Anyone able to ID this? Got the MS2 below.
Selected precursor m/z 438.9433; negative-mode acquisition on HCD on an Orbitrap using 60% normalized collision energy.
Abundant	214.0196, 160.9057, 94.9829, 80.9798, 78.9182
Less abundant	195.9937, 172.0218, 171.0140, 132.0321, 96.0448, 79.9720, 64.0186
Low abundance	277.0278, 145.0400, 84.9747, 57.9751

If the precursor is [M-H]-, then M = 438.9433 + 1.0073 = 439.9506 Da.
Elemental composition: C16H13BrN2O4S2, +1.3 ppm, RDBE 11.
Explained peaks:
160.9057 C4H2BrS-, loss of C12H10N2O4S
132.0321 C7H4N2O-, loss of C9H8BrO3S2
80.9798 C4HS-, loss of C12H11BrN2O4S
79.9720 C4S-, loss of C12H12BrN2O4S
78.9182 Br-, loss of C16H12N2O4S2; bromide
Putative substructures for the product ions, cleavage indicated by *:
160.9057 *c1ccc(Br)s1
132.0321 *NC(=O)c1ccccc1N*
80.9798 *c1ccc(*)s1
79.9720 *c1ccc(*)s1
Match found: C16H13BrN2O4S2 / O=C(NCc1ccco1)c1ccccc1NS(=O)(=O)c1ccc(Br)s1
